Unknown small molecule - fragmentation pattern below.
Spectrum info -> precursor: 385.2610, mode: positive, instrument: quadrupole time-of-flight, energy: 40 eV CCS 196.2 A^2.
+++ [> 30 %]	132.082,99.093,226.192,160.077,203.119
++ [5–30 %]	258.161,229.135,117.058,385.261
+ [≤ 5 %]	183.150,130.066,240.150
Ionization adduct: [M+H]+
Q: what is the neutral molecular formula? C22H32N4O2
Tentative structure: O=C(CN1CCN(C(=O)C2CCCc3cccnc32)CC1)NC1CCCCC1
Molecule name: N-cyclohexyl-2-[4-(5,6,7,8-tetrahydroquinoline-8-carbonyl)piperazin-1-yl]acetamide
